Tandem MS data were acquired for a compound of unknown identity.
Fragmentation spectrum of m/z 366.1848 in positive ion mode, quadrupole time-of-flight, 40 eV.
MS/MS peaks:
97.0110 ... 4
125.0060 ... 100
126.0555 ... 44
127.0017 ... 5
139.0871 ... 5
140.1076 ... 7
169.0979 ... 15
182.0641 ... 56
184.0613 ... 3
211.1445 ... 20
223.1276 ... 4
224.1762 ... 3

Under [M+H]+, neutral M equals 366.1848 - 1.0073 = 365.1775 Da.
Formula: C18H27N3O3S, +0.6 ppm, RDBE 7 (one of 52 candidates at 10 ppm).
Product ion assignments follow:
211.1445 C11H19N2O2+, loss of C7H9NOS
182.0641 C9H12NOS+, loss of C9H16N2O2
169.0979 C8H13N2O2+, loss of C10H15NOS
140.1076 C8H14NO+, loss of C10H14N2O2S
139.0871 C7H11N2O+, loss of C11H17NO2S
126.0555 C6H8NO2+, loss of C12H20N2OS
125.0060 C6H5OS+, loss of C12H23N3O2
Suggested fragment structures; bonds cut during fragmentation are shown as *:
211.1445 *CCN(C(=O)C1CC(=O)N(C)C1)C(C)C
182.0641 *CCN(C)C(=O)c1cscc1C
126.0555 *C(=O)C1CC(=O)N(C)C1
125.0060 *C(=O)c1cscc1C
Identified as Cc1cscc1C(=O)N(C)CCN(C(=O)C1CC(=O)N(C)C1)C(C)C (molecular formula C18H27N3O3S).
